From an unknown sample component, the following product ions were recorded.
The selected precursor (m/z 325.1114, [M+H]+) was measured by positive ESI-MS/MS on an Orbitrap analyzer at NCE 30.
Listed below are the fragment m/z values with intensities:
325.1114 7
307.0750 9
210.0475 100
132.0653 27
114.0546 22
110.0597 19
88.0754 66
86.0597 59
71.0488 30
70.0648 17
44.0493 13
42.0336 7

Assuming [M+H]+, what neutral mass results? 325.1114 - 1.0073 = 324.1041 Da.
Formula: C14H14F2N4O3, +2.2 ppm, RDBE 9 (one of 32 candidates at 5 ppm).
Fragment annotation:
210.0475 C9H6F2N3O+, loss of C5H9NO2
114.0546 C5H8NO2+, loss of C9H7F2N3O
88.0754 C4H10NO+, loss of C10H5F2N3O2
86.0597 C4H8NO+, loss of C10H7F2N3O2
71.0488 C4H7O+, loss of C10H8F2N4O2
70.0648 C4H8N+, loss of C10H7F2N3O3
44.0493 C2H6N+, loss of C12H9F2N3O3
All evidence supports C14H14F2N4O3 with the connectivity c1(NC(=O)N2CCCCO2)ccc(-c2noc(C(F)F)n2)cc1.
